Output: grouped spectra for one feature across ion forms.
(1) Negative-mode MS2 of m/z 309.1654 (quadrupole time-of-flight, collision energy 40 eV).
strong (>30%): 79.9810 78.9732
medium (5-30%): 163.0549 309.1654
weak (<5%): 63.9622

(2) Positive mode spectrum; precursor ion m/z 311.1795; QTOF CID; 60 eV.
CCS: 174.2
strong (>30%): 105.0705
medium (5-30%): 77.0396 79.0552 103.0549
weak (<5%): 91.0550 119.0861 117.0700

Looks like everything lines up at 310.1727 from 309.1654 as [M-H]-; 310.1722 from 311.1795 as [M+H]+ neutral.
Based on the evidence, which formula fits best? C16H26N2O2S
Which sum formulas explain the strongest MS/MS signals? from the [M-H]- precursor, 163.0549 C5H11N2O2S-, 79.9810 H2NO2S-, 78.9732 HNO2S-, 63.9622 O2S-
Suggested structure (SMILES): CC(C)Cc1ccccc1CN1CCC(S(N)(=O)=O)CC1
